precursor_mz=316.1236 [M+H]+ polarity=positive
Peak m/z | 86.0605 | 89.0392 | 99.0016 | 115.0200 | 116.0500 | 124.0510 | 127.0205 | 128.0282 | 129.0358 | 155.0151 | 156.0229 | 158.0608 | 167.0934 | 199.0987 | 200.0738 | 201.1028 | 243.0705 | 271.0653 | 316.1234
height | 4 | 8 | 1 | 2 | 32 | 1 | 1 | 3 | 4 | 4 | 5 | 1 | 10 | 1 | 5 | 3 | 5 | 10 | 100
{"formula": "C15H17N5OS", "fragments": "271.0653 C13H11N4OS+, 243.0705 C12H11N4S+, 200.0738 C7H12N4OS+, 167.0934 C7H11N4O+, 156.0229 C5H6N3OS+, 155.0151 C5H5N3OS+, 116.0500 C8H6N+, 89.0392 C7H5+", "rdbe": "10", "smiles": "Cc1nnc(SCc2ccccc2C#N)n1CC(=O)N(C)C", "instrument": "Bruker timsTOF Pro 2", "collision_energy": "stepped 20/40/60 eV", "ccs": "169.9"}
